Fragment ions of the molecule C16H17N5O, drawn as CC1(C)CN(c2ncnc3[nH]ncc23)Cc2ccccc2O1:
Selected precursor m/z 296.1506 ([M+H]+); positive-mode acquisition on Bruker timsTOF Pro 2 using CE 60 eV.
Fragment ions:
190.109 (19) [C9H12N5+]; 163.099 (11); 149.083 (14); 146.073 (18); 136.063 (35) [C5H6N5+]; 135.067 (12); 132.056 (8); 121.051 (30) [C5H5N4+]; 119.061 (12); 119.036 (49) [C5H3N4+]; 109.052 (100); 105.045 (14); 93.046 (9); 77.040 (8) [C6H5+]; 72.082 (8) [C4H10N+]
CCS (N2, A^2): 167.9
